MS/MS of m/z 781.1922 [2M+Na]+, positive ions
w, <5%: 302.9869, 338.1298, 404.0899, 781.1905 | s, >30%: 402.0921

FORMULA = C17H21N3O3S2
FRAGMENTS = 302.9869 C11H8N2NaO3S2+
SMILES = O=C(CS(=O)(=O)Cc1nnc(-c2ccccc2)s1)NC1CCCCC1
INSTRUMENT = Bruker timsTOF Pro 2
COLLISION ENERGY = stepped 20/40/60 eV
CCS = 270.8
